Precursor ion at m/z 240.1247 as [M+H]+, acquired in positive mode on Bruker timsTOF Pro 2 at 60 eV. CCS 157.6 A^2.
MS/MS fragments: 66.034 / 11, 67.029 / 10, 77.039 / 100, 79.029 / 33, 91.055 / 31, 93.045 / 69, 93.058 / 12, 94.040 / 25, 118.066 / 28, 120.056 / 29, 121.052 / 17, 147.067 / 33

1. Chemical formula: C13H13N5
2. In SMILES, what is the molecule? N#Cc1nccnc1NCCNc1ccccc1
3. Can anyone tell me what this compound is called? 3-{[2-(phenylamino)ethyl]amino}pyrazine-2-carbonitrile
